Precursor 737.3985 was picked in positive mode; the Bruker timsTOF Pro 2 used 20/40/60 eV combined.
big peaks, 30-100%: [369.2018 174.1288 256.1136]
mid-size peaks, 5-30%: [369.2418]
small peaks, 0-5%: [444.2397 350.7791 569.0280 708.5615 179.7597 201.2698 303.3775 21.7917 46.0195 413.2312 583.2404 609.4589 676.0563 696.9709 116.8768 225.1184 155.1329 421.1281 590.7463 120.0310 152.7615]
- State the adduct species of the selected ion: [2M+H]+
- Neutral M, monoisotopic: 368.1961
- Report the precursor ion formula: C38H49N12O4+
- What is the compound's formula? C19H24N6O2
- Count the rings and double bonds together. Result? 11
- Which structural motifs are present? amide; tertiary amine; benzene ring; piperidine
- Best-matching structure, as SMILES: NC(=O)c1cn(C2CN(C(=O)C3CCCCN3Cc3ccccc3)C2)nn1
